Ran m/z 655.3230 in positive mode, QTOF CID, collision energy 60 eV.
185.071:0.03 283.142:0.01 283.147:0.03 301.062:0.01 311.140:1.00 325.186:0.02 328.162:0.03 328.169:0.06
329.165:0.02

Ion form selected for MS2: [2M+H]+
From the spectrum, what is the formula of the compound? C18H21N3O3
The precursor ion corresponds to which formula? C36H43N6O6+
Top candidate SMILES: CC(C)(C)CC(=O)Nc1ccc(Oc2cccc(C(N)=O)c2)nc1
